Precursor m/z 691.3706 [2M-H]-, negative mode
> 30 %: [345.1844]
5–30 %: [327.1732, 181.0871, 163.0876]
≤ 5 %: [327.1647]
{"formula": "C19H26N2O4", "fragments": "327.1732 C19H23N2O3-, 181.0871 C10H13O3-, 163.0876 C9H11N2O-", "smiles": "CC(=O)N(C)c1ccc(NC(=O)CC2(C(=O)O)CCCCCC2)cc1", "instrument": "Bruker timsTOF Pro 2", "collision_energy": "40 eV", "ccs": "270.4"}
